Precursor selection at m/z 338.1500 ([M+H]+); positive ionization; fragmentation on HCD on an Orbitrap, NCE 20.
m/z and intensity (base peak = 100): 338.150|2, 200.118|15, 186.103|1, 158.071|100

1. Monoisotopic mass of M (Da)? 337.1426
2. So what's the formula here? C19H19N3O3
3. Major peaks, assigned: 200.118 C12H14N3+, 158.071 C9H8N3+
4. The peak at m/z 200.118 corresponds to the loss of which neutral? C7H6O3
5. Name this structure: Voxelotor
6. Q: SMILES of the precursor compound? CC(C)n1nccc1-c1ncccc1COc1cccc(O)c1C=O
